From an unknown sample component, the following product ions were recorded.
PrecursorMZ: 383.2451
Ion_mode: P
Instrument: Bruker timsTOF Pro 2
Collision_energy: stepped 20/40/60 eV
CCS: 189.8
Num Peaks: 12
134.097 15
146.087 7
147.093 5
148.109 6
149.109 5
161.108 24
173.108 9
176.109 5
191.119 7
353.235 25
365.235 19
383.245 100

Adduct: [M+H]+
Precursor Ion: C22H31N4O2+
Formula: C22H30N4O2
Rdbe: 10
Groups: amide, aniline nitrogen, benzene ring, imidazole
Smiles: C1COCCC12c1ncn(C)c1CCN2C(=O)CCc1cccc(N(C)C)c1
